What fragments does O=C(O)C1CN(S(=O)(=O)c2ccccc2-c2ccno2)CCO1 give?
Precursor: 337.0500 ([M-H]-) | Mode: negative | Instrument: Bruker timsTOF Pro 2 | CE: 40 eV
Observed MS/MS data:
Ion m/z	115.0415	128.0709	144.0427	159.0574	181.9905	223.0194	249.0340
I	0.34	0.18	0.32	0.40	0.56	1.00	0.34
